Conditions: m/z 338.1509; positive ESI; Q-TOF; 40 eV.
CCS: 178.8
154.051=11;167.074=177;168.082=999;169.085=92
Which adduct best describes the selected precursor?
[M+H]+
Which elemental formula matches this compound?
C19H19N3O3
Major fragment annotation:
168.082 C12H10N+; 167.074 C12H9N+
Can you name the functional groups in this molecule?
amide, imide, benzene ring, pyridine
Connectivity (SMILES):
O=C(CCN1C(=O)CCC1=O)NC(c1ccccc1)c1ccccn1
